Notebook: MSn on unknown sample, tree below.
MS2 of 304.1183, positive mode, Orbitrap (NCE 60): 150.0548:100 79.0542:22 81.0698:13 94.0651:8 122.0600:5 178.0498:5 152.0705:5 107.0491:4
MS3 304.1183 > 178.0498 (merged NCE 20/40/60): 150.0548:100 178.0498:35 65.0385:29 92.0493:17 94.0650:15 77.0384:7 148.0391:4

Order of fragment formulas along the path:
C16H18NO5+ -(C7H10O2)-> C9H8NO3+
1. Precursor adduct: [M+H]+
2. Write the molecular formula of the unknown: C16H17NO5
3. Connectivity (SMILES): C1Oc2cc(C)c(NC(=O)C3CC=CCC3C(=O)O)cc2O1
